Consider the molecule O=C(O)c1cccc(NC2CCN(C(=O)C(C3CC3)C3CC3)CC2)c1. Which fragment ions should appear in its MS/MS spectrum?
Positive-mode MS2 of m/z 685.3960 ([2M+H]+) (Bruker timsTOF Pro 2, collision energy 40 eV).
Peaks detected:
intense, above 30% of base peak	247.108; 343.203
moderate, 5-30%	84.081; 123.081; 206.153; 219.077; 221.128
faint, below 5%	95.086; 136.110
Collision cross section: 252.2
